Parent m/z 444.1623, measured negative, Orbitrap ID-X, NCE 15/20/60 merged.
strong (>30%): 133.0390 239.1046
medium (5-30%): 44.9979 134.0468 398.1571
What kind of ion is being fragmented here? [M+HCOO]-
Composition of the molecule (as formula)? C18H21N7O4
Fragment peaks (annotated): 398.1571 C18H20N7O4-, 239.1046 C12H11N6-, 133.0390 C5H3N5-
Structurally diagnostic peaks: 134.0468 = deprotonated adenine
Structural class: Nucleosides, nucleotides, and analogues > Purine nucleosides
Substructures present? amide; alcohol; aniline nitrogen; benzene ring; imidazole; pyrimidine
Assigned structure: CNC(=O)C1OC(n2cnc3c(NCc4ccc(N)cc4)ncnc32)C(O)C1O
Identified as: Ab-meca
